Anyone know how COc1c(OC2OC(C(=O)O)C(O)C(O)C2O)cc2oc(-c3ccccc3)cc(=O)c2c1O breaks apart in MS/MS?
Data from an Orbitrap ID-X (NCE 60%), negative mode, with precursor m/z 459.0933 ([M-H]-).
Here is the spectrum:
268.0367 ... 1000; 240.0411 ... 28; 239.0338 ... 36; 184.0523 ... 36; 165.9902 ... 78; 110.0005 ... 40; 99.0083 ... 52; 85.0290 ... 115; 71.0133 ... 103; 59.0133 ... 122; 57.0340 ... 31; 44.9977 ... 121
